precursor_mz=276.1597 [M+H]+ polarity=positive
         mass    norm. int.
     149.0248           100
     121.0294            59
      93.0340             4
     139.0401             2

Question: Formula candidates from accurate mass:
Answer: C16H21NO3 (+1.0 ppm), C13H22FNO4 (-3.1 ppm), C11H22ClN5O (+4.1 ppm), C11H21F4NO2 (+5.7 ppm), C14H20F3NO (+9.9 ppm); 10 CHNOPSFCl formulas within 10 ppm
Question: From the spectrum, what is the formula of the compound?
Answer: C16H21NO3
Question: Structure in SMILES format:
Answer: CC(C)C(C)N(C(=O)c1cccc(C(=O)O)c1)C1CC1
Question: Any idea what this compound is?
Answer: 3-[cyclopropyl(3-methylbutan-2-yl)carbamoyl]benzoic acid
Question: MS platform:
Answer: Bruker timsTOF Pro 2
Question: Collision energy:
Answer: 40 eV
Question: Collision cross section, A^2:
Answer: 164.6
